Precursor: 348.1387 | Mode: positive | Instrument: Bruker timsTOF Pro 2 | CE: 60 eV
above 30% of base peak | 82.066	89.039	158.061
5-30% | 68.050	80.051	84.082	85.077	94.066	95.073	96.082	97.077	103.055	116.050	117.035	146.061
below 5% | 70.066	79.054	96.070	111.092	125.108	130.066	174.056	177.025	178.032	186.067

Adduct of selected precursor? [M+H]+. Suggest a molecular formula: C17H21N3O3S. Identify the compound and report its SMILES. Cc1nc(-c2ccc(S(=O)(=O)N3C4CCC3CN(C)C4)cc2)co1.
